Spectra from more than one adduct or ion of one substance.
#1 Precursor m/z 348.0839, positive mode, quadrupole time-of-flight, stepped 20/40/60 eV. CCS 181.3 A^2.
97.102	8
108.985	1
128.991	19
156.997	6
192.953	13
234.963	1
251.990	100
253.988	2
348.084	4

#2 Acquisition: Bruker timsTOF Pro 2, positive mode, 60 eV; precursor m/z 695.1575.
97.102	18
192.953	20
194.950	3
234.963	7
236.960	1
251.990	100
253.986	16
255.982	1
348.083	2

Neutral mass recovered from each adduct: 347.0766 from 348.0839 as [M+H]+, 347.0751 from 695.1575 as [2M+H]+.
formula: C15H19ClFNO3S
fragments: from the [2M+H]+ precursor, 251.990 C8H8ClFNO3S+; 234.963 C8H5ClFO3S+; 97.102 C7H13+
smiles: O=C(CS(=O)(=O)c1ccc(F)c(Cl)c1)NC1CCCCCC1
